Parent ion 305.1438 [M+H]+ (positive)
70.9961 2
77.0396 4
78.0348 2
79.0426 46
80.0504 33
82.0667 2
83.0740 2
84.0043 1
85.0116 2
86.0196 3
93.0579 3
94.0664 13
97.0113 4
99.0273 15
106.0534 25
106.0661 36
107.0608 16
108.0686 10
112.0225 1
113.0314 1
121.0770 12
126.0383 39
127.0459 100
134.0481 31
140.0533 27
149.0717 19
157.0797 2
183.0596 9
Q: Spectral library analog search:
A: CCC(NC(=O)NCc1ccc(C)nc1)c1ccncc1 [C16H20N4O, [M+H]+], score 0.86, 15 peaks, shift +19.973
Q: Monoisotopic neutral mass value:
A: 304.1358
Q: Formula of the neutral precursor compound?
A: C15H20N4OS
Q: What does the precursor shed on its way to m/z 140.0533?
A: C8H11N3O
Q: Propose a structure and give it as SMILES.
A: Cc1nc(C)c(CCNC(=O)NC(C)c2ccncc2)s1
Q: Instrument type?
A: Bruker timsTOF Pro 2
Q: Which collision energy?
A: 60 eV
Q: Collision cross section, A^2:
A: 161.3
